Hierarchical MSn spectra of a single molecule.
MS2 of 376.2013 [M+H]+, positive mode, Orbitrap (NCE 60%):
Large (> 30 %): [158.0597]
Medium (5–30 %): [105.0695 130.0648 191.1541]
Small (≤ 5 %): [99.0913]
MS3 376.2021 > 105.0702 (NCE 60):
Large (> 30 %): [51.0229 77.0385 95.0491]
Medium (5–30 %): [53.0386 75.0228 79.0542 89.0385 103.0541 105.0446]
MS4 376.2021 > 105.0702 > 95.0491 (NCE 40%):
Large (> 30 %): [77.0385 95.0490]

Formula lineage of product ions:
C23H26N3O2+ -(C15H17N3O2)-> C8H9+
- Which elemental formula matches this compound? C23H25N3O2
- Output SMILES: O=C(Cc1cc2ccccc2[nH]c1=O)N1CCN(CCc2ccccc2)CC1
